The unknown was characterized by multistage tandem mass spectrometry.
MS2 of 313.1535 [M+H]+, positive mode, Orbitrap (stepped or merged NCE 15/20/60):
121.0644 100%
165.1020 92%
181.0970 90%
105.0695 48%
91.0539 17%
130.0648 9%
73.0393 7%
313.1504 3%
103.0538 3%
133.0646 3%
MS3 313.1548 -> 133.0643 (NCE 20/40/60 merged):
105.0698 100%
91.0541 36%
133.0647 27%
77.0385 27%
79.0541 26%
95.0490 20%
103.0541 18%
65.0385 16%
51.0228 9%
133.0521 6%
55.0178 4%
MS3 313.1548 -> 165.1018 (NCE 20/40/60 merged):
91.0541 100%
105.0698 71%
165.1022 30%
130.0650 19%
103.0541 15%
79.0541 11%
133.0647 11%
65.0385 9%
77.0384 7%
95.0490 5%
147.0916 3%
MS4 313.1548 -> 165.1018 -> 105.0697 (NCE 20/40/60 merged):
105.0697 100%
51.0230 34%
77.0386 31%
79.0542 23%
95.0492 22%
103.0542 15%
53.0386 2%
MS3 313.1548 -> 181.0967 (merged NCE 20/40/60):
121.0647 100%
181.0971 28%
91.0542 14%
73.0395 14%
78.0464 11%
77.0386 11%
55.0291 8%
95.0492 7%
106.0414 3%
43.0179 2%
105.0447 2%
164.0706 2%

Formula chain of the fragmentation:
C18H21N2O3+ -(C9H12N2O2)-> C9H9O+
C18H21N2O3+ -(C9H8O2)-> C9H13N2O+ -(CH4N2O)-> C8H9+
C18H21N2O3+ -(C9H8O)-> C9H13N2O2+
FORMULA	C18H20N2O3
NAME	N'-[(4-methoxyphenyl)acetyl]-3-phenylpropanohydrazide
SMILES	c1cccc(CCC(=O)NNC(=O)Cc2ccc(OC)cc2)c1
